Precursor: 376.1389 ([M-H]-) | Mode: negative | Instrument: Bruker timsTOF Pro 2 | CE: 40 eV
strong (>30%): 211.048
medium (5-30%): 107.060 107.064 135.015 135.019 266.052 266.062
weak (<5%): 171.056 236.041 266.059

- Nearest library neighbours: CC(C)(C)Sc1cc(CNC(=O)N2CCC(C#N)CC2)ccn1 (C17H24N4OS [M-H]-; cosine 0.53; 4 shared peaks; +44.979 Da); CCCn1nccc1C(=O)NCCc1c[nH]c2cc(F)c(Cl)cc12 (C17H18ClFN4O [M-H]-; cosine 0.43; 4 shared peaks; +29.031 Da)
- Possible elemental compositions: C18H18F3N5O (-0.4 ppm), C12H26ClF2N5O2S (-0.5 ppm), C14H25FN5O2PS (+3.0 ppm); 94 CHNOPSFCl formulas within 10 ppm
- Top-ranked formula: C18H18F3N5O
- Total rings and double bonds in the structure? 11
- Functional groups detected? nitrile; urea; benzene ring; piperidine; pyrazole; trifluoromethyl
- Putative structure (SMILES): c1(-n2ccc(C(F)(F)F)n2)ccc(CNC(=O)N2CCC(C#N)CC2)cc1
